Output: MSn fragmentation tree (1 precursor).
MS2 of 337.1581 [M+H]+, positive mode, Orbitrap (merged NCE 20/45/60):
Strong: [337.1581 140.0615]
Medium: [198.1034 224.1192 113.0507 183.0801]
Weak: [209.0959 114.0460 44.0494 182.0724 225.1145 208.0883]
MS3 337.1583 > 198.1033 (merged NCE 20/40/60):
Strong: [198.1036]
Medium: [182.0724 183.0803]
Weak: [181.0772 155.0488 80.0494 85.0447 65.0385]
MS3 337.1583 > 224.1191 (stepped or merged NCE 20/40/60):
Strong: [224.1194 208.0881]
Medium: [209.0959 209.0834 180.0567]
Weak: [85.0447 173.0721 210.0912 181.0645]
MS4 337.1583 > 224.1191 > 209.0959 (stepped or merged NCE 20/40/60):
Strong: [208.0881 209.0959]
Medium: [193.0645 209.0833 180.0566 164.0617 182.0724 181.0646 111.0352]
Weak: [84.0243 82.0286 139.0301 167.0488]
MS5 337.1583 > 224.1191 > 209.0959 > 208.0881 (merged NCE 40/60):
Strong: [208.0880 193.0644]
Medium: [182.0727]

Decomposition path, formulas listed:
C15H19F2N6O+ -(C6H6FN3)-> C9H13FN3O+
C15H19F2N6O+ -(C4H4FN3)-> C11H15FN3O+ -(CH3)-> C10H12FN3O+ -(H)-> C10H11FN3O+
What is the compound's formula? C15H18F2N6O. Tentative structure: c1(C(C)C)nc(N2CCN(c3ncncc3F)CC2)[nH]c(=O)c1F.
